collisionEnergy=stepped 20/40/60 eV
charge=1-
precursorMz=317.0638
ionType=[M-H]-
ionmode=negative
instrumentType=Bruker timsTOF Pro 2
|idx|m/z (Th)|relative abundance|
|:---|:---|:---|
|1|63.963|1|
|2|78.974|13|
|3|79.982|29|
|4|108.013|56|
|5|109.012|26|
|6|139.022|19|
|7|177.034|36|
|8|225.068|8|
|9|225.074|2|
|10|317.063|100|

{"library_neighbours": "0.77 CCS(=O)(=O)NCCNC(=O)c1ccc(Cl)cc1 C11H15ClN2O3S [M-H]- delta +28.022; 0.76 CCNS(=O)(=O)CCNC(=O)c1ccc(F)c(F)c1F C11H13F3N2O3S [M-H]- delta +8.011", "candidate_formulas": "C10H18ClF2N2O3P (-0.3 ppm), C12H18N2O4S2 (+0.9 ppm), C11H23ClO4S2 (-4.9 ppm); 82 CHNOPSFCl formulas within 10 ppm", "formula": "C12H18N2O4S2", "fragments": "177.034 C5H9N2O3S-, 139.022 C7H7OS-, 109.012 C6H5S-, 108.013 C2H6NO2S-, 79.982 H2NO2S-", "name": "N-(2-ethanesulfonamidoethyl)-4H,6H,7H-thieno[3,2-c]pyran-2-carboxamide", "smiles": "CCS(=O)(=O)NCCNC(=O)c1cc2c(s1)CCOC2"}
